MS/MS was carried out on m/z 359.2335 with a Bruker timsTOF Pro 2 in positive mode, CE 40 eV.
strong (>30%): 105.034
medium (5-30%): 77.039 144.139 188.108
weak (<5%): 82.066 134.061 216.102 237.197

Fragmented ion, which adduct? [M+H]+. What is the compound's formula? C21H30N2O3. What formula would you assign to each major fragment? 188.108 C12H14NO+, 144.139 C8H18NO+, 105.034 C7H5O+, 77.039 C6H5+. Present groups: amide; alcohol; benzene ring; piperidine. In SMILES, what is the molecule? O=C(c1ccccc1)N1CCC(C(=O)N2CCC(CCCO)CC2)CC1.
